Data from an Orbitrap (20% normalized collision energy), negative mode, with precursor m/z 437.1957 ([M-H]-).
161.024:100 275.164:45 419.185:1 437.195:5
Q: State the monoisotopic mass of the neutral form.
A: 438.2042
Q: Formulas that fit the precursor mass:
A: C11H29ClF2N10O4 (0.0 ppm), C14H30F4N6O3S (-1.5 ppm), C24H32F2O3S (-2.4 ppm), C26H30O6 (-2.9 ppm), C21H33F3O4S (-5.0 ppm); 72 CHNOPSFCl formulas within 5 ppm
Q: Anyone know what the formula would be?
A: C26H30O6
Q: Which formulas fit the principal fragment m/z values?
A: 275.164 C17H23O3-; 161.024 C9H5O3-
Q: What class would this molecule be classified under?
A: Phenylpropanoids and polyketides > Flavonoids > Flavans
Q: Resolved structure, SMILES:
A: C(=C)(C)C(CC=C(C)C)Cc1c(O)cc(OC)c2c1OC(c1ccc(O)cc1O)CC2=O
Q: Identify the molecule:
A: Kurarinone
Q: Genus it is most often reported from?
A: Sophora
